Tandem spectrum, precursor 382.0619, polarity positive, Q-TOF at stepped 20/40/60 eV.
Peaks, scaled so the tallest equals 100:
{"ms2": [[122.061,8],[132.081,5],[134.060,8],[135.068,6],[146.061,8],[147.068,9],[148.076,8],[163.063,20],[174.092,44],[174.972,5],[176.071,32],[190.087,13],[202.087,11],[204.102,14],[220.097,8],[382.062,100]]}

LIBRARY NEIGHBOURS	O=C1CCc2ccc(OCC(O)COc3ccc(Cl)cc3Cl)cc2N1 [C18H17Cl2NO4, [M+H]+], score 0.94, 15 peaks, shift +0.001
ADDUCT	[M+H]+
FORMULA	C18H17Cl2NO4
PRECURSOR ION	C18H18Cl2NO4+
FRAGMENTS	204.102 C12H14NO2+, 190.087 C11H12NO2+, 176.071 C10H10NO2+, 174.092 C11H12NO+, 163.063 C9H9NO2+
GROUPS	lactam; alcohol; benzene ring; aryl chloride
SMILES	O=C1CCc2ccc(OCC(O)COc3c(Cl)cccc3Cl)cc2N1
